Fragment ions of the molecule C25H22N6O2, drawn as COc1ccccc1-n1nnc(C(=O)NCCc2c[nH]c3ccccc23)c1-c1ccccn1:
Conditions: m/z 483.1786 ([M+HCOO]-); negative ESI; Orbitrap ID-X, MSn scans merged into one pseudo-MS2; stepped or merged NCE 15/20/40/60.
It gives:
41.014=0.05  41.998=0.22  44.998=0.52  84.020=0.08  103.030=0.06  117.046=0.26  118.030=0.05  193.077=0.07  207.056=0.10  208.064=1.00  209.072=0.45  219.068=0.04  223.087=0.05  237.077=0.09  241.108=0.15  437.173=0.63
